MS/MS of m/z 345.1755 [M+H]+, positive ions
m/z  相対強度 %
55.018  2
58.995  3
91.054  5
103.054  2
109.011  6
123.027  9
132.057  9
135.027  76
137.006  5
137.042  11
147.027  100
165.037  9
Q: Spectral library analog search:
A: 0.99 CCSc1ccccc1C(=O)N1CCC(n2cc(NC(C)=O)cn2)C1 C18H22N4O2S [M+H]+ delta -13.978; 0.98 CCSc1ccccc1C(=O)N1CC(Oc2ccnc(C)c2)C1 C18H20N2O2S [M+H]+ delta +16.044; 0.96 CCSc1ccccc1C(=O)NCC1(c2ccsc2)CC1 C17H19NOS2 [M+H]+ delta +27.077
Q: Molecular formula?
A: C18H24N4OS
Q: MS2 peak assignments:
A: 147.027 C9H7S+, 137.042 C8H9S+, 135.027 C8H7S+
Q: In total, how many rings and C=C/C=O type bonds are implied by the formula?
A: 9
Q: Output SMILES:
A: CCSc1ccccc1C(=O)N1CCN(c2nccn2CC)CC1
Q: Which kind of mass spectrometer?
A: Orbitrap ID-X
Q: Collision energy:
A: NCE 60
